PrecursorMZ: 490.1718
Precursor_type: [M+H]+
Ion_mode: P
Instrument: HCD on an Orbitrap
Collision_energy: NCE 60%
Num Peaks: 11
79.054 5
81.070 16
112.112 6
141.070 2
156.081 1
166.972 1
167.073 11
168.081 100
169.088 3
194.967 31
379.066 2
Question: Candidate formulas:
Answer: C17H33ClFN5O4S2 (-0.3 ppm), C28H28ClN3OS (+0.7 ppm), C21H27F3N3O5P (+1.0 ppm), C16H28F5NO10 (+2.4 ppm), C27H33Cl2NOS (-3.0 ppm); 158 CHNOPSFCl formulas within 5 ppm
Question: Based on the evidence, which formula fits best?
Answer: C28H28ClN3OS
Question: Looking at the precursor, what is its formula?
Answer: C28H29ClN3OS+
Question: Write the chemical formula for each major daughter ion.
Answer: 194.967 C9H4ClOS+; 168.081 C12H10N+; 167.073 C12H9N+; 112.112 C7H14N+; 81.070 C6H9+; 79.054 C6H7+
Question: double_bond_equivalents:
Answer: 16
Question: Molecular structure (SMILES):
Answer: CNC1CCC(N(Cc2cccc(-c3ccncc3)c2)C(=O)c2sc3ccccc3c2Cl)CC1
